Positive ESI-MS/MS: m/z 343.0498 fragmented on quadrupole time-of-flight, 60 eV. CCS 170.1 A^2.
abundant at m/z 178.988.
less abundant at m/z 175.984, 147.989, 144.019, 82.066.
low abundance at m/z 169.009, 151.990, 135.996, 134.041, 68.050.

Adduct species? [M+H]+
Formula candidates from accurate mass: C13H12FN2O6P (+2.4 ppm), C12H14ClF3N2O2S (+2.5 ppm), C10H14O13 (-2.7 ppm), C17H12Cl2N4 (-4.0 ppm), C19H12ClFO3 (-9.9 ppm); 129 CHNOPSFCl formulas within 10 ppm
Formula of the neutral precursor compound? C12H14ClF3N2O2S
Formula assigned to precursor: C12H15ClF3N2O2S+
Give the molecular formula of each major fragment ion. 178.988 C7H3ClF3+, 144.019 C7H3F3+, 82.066 C5H8N+
Any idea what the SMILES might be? NCC1CCN(S(=O)(=O)c2ccc(Cl)cc2C(F)(F)F)C1
Give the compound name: 1-{1-[4-chloro-2-(trifluoromethyl)benzenesulfonyl]pyrrolidin-3-yl}methanamine
